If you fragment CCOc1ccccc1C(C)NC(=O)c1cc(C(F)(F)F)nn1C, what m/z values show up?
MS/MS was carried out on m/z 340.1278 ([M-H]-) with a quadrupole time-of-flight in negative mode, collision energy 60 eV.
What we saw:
{"mzs": [64.0069, 68.9968, 79.0306, 82.0085, 93.0346, 149.0319], "intensities": [21, 100, 75, 5, 5, 3], "label": ["", "CF3-", "C4H3N2-", "", "C6H5O-", "C5H4F3N2-"]}
